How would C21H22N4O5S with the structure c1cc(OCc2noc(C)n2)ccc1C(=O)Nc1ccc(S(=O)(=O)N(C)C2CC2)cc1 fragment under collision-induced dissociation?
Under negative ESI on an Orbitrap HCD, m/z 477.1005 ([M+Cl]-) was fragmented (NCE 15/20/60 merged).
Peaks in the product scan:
441.1240 / 100; 343.0755 / 45; 226.0503 / 19; 212.0344 / 16; 211.0631 / 12; 210.0554 / 20; 209.0474 / 49; 155.0042 / 12
